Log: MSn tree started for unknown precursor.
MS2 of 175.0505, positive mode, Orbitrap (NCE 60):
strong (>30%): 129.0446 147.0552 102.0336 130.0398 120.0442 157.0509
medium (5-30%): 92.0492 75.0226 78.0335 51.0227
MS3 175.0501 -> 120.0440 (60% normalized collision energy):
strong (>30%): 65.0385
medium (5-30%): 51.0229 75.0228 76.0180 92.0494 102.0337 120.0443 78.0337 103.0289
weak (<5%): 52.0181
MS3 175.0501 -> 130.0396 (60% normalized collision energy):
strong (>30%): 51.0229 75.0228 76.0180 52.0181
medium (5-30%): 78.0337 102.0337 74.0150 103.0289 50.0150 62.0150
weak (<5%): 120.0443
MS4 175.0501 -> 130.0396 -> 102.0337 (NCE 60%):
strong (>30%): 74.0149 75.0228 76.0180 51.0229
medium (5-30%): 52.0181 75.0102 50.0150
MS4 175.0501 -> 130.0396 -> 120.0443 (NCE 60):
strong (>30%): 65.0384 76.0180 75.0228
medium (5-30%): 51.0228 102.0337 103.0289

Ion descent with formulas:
C9H7N2O2+ -(C2HNO)-> C7H6NO+
Precursor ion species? [M+H]+. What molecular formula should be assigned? C9H6N2O2. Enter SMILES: O=C(O)c1cccc2nccnc12. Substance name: quinoxaline-5-carboxylic acid.
